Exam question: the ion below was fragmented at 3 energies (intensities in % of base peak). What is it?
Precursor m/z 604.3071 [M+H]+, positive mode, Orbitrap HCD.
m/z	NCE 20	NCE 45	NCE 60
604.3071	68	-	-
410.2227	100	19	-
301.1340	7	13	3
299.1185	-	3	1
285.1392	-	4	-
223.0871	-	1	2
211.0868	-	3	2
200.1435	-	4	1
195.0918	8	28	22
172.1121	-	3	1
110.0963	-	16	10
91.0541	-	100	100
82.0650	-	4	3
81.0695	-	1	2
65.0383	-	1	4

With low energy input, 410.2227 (C27H28N3O+) is the prominent product ion; with high energy input, 91.0541 (C7H7+) is.
{"formula": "C40H37N5O", "class": "Benzimidazoles / Phenylbenzimidazoles", "smiles": "c1cccc(Cn2c(-c3ccc(OCC(C4CCNCC4)n4c(-c5ccccc5)nc5ccccc54)cc3)nc3ccccc32)c1", "name": "Deltarasin"}
